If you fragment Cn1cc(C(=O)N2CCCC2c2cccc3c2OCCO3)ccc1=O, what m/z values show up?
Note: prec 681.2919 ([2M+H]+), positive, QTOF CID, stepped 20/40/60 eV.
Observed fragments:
136.040 43 C7H6NO2+
189.092 5 C12H13O2+
204.102 3 C12H14NO2+
205.098 8 C11H13N2O2+
341.150 100 C19H21N2O4+
